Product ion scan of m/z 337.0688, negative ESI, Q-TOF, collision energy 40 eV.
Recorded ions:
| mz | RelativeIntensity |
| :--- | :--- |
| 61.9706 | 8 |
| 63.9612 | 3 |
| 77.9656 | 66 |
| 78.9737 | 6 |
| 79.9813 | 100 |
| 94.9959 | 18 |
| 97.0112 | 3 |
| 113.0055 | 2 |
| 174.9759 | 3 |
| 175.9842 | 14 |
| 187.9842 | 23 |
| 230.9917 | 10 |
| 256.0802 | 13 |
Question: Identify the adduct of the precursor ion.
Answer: [M-H]-
Question: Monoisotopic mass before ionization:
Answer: 338.0759
Question: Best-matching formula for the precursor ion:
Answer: C15H17N2O3S2-
Question: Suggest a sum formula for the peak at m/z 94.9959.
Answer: C5H3S-
Question: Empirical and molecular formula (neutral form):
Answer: C15H18N2O3S2
Question: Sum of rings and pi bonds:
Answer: 8
Question: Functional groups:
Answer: amide, sulfonamide, benzene ring, thiophene
Question: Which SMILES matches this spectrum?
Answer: Cc1ccc(CC(=O)NCCc2ccc(S(N)(=O)=O)s2)cc1
Question: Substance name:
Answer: 2-(4-methylphenyl)-N-[2-(5-sulfamoylthiophen-2-yl)ethyl]acetamide
